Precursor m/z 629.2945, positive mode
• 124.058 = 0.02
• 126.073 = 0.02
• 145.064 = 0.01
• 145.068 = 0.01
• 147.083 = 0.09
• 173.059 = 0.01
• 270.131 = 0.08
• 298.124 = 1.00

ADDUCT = [2M+H]+
FORMULA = C18H19FN2O2
PRECURSOR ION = C36H39F2N4O4+
GROUPS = amide; methoxy; primary amine; benzene ring; aryl fluoride
SMILES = COc1cccc2c1CCC2(N)C(=O)NCc1cccc(F)c1
INSTRUMENT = Bruker timsTOF Pro 2
COLLISION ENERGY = 40 eV
CCS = 242.6
